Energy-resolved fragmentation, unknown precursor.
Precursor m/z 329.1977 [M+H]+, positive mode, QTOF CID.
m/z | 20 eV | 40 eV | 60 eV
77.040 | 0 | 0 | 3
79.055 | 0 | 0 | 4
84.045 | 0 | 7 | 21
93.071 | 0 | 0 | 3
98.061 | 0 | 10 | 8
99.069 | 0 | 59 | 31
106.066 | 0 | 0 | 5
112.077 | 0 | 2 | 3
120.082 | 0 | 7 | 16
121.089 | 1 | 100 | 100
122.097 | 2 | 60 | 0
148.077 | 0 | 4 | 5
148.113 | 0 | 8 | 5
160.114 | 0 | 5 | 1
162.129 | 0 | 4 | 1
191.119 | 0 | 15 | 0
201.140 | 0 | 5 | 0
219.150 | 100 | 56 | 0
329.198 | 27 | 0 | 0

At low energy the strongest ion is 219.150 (C13H19N2O+), but at high energy 121.089 (C8H11N+) outgrows it.
1. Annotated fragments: 219.150 C13H19N2O+, 191.119 C11H15N2O+, 122.097 C8H12N+, 121.089 C8H11N+, 120.082 C8H10N+, 98.061 C5H8NO+, 84.045 C4H6NO+
2. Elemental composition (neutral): C18H24N4O2
3. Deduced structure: c1(CN2CCOC(C)C2c2nc(C3CC3)no2)cc(C)cc(C)n1
